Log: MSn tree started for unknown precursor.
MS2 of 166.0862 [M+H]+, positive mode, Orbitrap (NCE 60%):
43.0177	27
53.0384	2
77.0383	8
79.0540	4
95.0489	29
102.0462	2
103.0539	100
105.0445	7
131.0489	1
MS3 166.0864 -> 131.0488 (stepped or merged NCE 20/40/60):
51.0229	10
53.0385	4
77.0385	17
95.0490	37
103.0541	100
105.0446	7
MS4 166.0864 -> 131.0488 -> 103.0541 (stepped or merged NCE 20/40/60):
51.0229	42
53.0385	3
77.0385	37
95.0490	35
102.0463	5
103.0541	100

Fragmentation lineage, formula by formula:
C9H12NO2+ -(H5NO)-> C9H7O+ -(CO)-> C8H7+
Formula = C9H11NO2
Smiles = CC(N)(C(=O)O)c1ccccc1
